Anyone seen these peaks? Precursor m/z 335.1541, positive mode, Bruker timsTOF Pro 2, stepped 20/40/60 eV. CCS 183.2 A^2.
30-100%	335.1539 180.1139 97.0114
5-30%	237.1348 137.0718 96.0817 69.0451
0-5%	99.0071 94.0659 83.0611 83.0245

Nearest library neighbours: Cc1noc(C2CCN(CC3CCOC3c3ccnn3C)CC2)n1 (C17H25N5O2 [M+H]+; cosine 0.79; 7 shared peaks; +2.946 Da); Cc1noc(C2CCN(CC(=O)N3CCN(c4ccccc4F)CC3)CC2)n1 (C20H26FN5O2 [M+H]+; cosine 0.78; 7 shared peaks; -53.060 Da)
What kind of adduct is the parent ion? [M+H]+
Candidate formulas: C16H22N4O2S (+1.4 ppm), C13H21ClF2N6 (-4.8 ppm), C18H20F2N2O2 (-7.4 ppm), C13H26N4O2S2 (-8.7 ppm); 53 CHNOPSFCl formulas within 10 ppm
Top-ranked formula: C16H22N4O2S
Identify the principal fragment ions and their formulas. 180.1139 C9H14N3O+, 137.0718 C7H9N2O+, 97.0114 C5H5S+, 96.0817 C6H10N+, 69.0451 C3H5N2+
Q: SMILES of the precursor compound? Cc1noc(C2CCN(CC(=O)N(C)Cc3cccs3)CC2)n1
